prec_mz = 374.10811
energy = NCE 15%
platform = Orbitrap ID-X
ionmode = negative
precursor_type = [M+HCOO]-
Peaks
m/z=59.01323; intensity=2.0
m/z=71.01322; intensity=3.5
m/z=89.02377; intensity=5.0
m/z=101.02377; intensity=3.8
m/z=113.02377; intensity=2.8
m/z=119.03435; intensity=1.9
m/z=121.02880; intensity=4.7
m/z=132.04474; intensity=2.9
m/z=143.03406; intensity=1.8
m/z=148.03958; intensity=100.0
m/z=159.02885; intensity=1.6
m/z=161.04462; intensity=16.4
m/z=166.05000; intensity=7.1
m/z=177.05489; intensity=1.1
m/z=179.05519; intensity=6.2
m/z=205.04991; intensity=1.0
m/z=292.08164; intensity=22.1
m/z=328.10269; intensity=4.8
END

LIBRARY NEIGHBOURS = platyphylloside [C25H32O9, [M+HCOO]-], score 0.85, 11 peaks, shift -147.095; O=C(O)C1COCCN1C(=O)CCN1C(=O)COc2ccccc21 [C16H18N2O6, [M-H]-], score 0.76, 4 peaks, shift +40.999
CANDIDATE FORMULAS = C9H24N5O2PS2 (-3.0 ppm), C14H19NO8 (-3.5 ppm), C18H19NO3S (+4.1 ppm), C17H22Cl2FN (-4.3 ppm), C16H21F2NS2 (+4.7 ppm); 28 CHNOPSFCl formulas within 5 ppm
FORMULA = C14H19NO8
GROUPS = alcohol; nitrile; glycoside
SMILES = N#CC=C1C=CC(O)C(O)C1OC1OC(CO)C(O)C(O)C1O
NAME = Lithospermoside
REPORTED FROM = Semiaquilegia adoxoides, Purshia mexicana, Tylosema fassoglense, Tylosema esculentum
